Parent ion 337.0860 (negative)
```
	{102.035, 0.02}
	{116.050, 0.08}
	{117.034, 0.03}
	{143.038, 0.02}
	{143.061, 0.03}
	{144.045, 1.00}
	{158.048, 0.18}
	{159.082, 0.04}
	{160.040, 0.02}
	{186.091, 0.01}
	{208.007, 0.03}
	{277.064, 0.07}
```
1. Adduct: [M-H]-
2. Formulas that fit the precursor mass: C15H18N2O5S (-1.1 ppm), C23H14O3 (-3.0 ppm), C15H16ClFN4O2 (-3.9 ppm), C17H20Cl2N2O (-5.9 ppm); 94 CHNOPSFCl formulas within 10 ppm
3. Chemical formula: C15H18N2O5S
4. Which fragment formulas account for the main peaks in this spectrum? 277.064 C13H13N2O3S-; 144.045 C9H6NO-; 116.050 C8H6N-
5. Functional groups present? ester, methoxy, sulfonamide, benzene ring
6. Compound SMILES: c1nc(-c2ccccc2)oc1S(=O)(=O)NC(C(=O)OC)C(C)C
7. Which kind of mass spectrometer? Bruker timsTOF Pro 2
8. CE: 40 eV
9. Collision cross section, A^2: 187.8
